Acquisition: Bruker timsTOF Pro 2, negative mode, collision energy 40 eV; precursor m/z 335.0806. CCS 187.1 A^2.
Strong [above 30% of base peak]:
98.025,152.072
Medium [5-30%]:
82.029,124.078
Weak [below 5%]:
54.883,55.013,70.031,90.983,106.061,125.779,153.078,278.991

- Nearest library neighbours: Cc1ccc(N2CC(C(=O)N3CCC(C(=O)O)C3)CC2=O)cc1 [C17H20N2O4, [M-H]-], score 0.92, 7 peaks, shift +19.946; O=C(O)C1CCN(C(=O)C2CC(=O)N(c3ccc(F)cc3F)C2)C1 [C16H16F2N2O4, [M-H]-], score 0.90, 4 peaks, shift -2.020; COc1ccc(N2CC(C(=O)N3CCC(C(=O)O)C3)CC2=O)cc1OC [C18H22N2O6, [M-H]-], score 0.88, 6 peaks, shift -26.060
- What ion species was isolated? [M-H]-
- Which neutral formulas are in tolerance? C16H17ClN2O4 (+0.6 ppm), C9H23Cl2N4O3P (-1.8 ppm), C10H12N10O2S (+4.0 ppm), C13H24Cl2F2OS (-4.2 ppm), C15H22Cl2O4 (-4.9 ppm); 96 CHNOPSFCl formulas within 10 ppm
- Molecular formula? C16H17ClN2O4
- What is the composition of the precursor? C16H16ClN2O4-
- Compound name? 1-[1-(4-chlorophenyl)-5-oxopyrrolidine-3-carbonyl]pyrrolidine-3-carboxylic acid
- SMILES: c1(Cl)ccc(N2CC(C(=O)N3CCC(C(=O)O)C3)CC2=O)cc1
